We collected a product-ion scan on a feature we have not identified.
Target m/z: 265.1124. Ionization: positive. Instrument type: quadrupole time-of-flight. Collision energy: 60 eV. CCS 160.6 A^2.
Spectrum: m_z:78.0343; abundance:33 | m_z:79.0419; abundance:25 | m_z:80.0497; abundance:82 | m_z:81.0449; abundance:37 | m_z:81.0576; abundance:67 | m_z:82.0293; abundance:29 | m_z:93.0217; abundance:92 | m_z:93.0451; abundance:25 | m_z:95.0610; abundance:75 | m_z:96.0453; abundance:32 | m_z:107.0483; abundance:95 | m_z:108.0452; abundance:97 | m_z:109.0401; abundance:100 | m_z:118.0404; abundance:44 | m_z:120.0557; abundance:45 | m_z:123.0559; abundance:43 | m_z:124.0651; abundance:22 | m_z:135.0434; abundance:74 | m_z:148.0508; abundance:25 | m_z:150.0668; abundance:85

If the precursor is [M+H]+, then M = 265.1124 - 1.0073 = 264.1051 Da.
A 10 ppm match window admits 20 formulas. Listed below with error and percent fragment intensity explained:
C12H16N4OS +2.4 ppm, 100%
C10H21N2O2PS -3.8 ppm, 83%
C10H18FN2O3P +4.6 ppm, 83%
C9H14F2N4O3 +6.5 ppm, 76%
C13H17N2O2P +8.9 ppm, 90%
On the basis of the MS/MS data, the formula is C12H16N4OS (+2.4 ppm; 7 rings and double bonds).
Diagnostic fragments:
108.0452 C6H6NO+, loss of C6H11N3S
96.0453 C5H6NO+, loss of C7H11N3S
81.0576 C5H7N+, loss of C7H10N3OS
80.0497 C5H6N+, loss of C7H11N3OS
79.0419 C5H5N+, loss of C7H12N3OS
78.0343 C5H4N+, loss of C7H13N3OS
Proposed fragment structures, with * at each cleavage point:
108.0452 *c1ccc(OC)nc1
96.0453 *Oc1ccc(*)cn1
80.0497 *c1ccc(*)nc1
79.0419 *c1ccc(*)nc1
Pretty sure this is 5-[3-(butan-2-ylsulfanyl)-4H-1,2,4-triazol-4-yl]-2-methoxypyridine, C12H16N4OS, SMILES C(C)C(C)Sc1nncn1-c1ccc(OC)nc1.
